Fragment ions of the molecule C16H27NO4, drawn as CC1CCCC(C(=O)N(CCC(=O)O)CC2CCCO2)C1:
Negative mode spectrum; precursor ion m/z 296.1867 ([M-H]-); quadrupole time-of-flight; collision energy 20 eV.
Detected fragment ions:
strong (>30%): 224.166 [C13H22NO2-] 296.188 [C16H26NO4-]
medium (5-30%): 140.108 [C8H14NO-] 172.098 [C8H14NO3-]
Ion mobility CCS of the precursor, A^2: 178.0
